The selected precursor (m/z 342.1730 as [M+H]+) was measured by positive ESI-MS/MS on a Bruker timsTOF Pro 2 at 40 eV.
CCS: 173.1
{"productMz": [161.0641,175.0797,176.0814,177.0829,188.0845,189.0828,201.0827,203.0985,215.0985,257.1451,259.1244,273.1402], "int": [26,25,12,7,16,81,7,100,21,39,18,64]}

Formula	C18H20FN5O
Smiles	Cc1cc(N2CCCC(O)(Cn3ccnn3)C2)c2cc(F)ccc2n1
